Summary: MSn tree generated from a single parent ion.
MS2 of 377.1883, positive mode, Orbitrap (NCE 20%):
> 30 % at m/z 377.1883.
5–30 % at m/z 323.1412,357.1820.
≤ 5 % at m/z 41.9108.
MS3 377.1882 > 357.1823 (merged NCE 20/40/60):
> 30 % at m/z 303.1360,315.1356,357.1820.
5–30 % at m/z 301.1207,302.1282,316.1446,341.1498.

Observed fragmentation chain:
C21H22FN6+ -(FH)-> C21H21N6+
1. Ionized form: [M+H]+
2. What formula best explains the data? C21H21FN6
3. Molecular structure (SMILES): Cc1c(F)c(Nc2ccc(-c3cn(C)cn3)cn2)cc2c1ncn2CC1CC1
